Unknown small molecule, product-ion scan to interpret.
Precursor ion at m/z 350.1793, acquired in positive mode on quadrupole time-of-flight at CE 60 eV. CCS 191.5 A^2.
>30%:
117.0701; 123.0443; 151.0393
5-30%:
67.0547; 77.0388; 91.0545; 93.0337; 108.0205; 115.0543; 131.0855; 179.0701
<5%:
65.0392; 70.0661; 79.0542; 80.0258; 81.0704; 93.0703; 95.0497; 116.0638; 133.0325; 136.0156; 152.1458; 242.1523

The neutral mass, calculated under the [M+H]+ assumption, is 350.1793 - 1.0073 = 349.1720 Da.
Exam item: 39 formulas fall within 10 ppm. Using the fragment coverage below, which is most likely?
C19H27NO3S +2.5 ppm, 98%
C12H24FN7O2S +6.9 ppm, 91%
C16H23N5O4 -8.5 ppm, 98%
C19H24FNO4 +8.8 ppm, 99%
Product-ion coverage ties C19H27NO3S with C19H24FNO4; formula assigned as C19H27NO3S (+2.5 ppm, RDBE 7).
Fragment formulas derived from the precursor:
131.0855 C10H11+, loss of C9H17NO3S
117.0701 C9H9+, loss of C10H19NO3S
115.0543 C9H7+, loss of C10H21NO3S
93.0337 C6H5O+, loss of C13H23NO2S
80.0258 C5H4O+, loss of C14H24NO2S
77.0388 C6H5+, loss of C13H23NO3S; phenyl
67.0547 C5H7+, loss of C14H21NO3S
These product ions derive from CC(C)(C)c1ccc(C2(C(=O)NCC3CCS(=O)(=O)C3)CC2)cc1, molecular formula C19H27NO3S.
